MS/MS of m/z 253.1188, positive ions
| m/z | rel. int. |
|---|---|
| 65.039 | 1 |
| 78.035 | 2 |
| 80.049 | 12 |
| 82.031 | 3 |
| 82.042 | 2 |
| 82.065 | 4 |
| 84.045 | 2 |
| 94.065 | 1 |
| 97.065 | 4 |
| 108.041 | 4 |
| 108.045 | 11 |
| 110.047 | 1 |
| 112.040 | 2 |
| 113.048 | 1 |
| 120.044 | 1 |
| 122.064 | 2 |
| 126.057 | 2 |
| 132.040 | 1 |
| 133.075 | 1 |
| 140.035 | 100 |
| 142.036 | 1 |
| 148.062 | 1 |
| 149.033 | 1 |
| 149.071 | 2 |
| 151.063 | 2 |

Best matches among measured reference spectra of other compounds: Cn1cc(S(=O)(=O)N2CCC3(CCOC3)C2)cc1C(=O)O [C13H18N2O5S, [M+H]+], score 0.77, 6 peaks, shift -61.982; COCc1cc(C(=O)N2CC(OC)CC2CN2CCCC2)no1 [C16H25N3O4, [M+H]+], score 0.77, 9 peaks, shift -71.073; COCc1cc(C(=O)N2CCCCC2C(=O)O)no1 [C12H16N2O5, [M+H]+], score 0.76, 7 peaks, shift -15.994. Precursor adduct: [M+H-CH3OH]+. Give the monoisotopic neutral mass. 284.1372. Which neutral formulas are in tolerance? C13H20N2O5 (+1.8 ppm), C10H21FN2O6 (-2.2 ppm), C11H22F2N2O2S (+2.6 ppm); 22 CHNOPSFCl formulas within 10 ppm. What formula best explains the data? C13H20N2O5. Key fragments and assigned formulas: 140.035 C6H6NO3+; 108.045 C6H6NO+; 97.065 C6H9O+; 82.065 C5H8N+; 80.049 C5H6N+. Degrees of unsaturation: 5. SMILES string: COCc1cc(C(=O)N2CC(OC)CC2COC)no1. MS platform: Bruker timsTOF Pro 2. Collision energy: 40 eV. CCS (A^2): 152.7.
